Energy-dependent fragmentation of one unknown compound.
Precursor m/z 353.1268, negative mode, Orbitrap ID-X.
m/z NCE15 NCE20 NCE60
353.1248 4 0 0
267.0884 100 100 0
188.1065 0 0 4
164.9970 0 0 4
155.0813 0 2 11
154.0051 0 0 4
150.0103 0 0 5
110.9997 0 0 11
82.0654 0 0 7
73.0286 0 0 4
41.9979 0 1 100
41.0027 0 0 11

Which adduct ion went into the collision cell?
[M-H]-
Major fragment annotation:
155.0813 C7H11N2O2-, 110.9997 C6H4Cl-, 41.9979 CNO-, 41.0027 C2HO-
From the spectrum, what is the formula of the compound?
C17H23ClN2O4
Best-matching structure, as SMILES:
COC(=O)CCNC(=O)C(CC(C)C)NC(=O)c1ccc(Cl)cc1
